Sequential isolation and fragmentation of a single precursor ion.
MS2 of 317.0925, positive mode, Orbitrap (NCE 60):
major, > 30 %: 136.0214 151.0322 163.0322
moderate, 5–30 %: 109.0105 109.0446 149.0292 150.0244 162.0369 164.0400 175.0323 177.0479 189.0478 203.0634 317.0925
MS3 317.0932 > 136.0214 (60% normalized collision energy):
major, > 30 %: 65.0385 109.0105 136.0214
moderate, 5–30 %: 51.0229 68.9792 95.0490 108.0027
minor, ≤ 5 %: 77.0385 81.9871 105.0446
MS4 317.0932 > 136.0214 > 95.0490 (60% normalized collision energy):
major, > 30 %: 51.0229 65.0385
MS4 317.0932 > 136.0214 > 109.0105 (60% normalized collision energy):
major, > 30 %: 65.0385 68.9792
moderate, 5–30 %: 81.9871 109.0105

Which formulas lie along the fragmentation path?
C14H16F3N2OS+ -(C7H10F3NO)-> C7H6NS+ -(CHN)-> C6H5S+
adduct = [M+H]+
formula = C14H15F3N2OS
smiles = OC(C1CCN(c2nc3ccccc3s2)CC1)C(F)(F)F
